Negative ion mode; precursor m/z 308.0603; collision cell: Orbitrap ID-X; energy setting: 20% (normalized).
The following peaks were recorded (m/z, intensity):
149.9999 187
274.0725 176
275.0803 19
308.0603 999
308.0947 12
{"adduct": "[M-H]-", "formula": "C15H11N5OS", "smiles": "Oc1cc(CSc2ncnc3nc[nH]c23)c2ccccc2n1"}
